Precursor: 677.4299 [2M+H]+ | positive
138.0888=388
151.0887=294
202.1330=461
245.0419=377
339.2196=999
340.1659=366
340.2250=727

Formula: C20H26N4O
Smiles: CC(C)n1nc(-c2ccccc2)cc1NC(=O)C1CC2CCC1NC2
Instrument: Bruker timsTOF Pro 2
Collision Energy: 60 eV
Ccs: 261.3
